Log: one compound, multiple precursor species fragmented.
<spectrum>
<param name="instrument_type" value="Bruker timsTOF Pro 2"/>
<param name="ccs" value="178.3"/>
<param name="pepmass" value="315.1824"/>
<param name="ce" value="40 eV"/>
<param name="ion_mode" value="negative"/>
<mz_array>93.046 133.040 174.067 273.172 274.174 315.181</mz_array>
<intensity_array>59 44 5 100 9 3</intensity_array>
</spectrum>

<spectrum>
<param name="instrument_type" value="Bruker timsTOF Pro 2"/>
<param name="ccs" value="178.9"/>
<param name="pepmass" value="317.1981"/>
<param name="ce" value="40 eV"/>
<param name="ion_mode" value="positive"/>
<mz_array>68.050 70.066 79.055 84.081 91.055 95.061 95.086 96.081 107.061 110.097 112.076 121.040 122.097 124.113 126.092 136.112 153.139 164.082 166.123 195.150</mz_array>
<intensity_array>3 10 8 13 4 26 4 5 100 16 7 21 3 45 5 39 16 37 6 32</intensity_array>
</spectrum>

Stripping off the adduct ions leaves 316.1897 from 315.1824 as [M-H]-; 316.1908 from 317.1981 as [M+H]+.
Formula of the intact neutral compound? C17H24N4O2. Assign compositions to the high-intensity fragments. from the [M+H]+ precursor, 195.150 C11H19N2O+; 164.082 C8H10N3O+; 136.112 C9H14N+; 124.113 C8H14N+; 107.061 C6H7N2+. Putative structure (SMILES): CC(=O)N1CCCC1C1CCCN1CC(=O)Nc1cccnc1.
